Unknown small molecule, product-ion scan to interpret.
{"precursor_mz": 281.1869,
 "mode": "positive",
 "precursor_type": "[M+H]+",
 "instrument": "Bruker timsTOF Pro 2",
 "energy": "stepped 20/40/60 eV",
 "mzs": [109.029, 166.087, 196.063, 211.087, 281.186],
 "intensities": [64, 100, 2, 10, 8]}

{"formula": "C15H24N2O3", "smiles": "Cc1occc1C(=O)N(C)CCN1CC(C)OC(C)C1"}
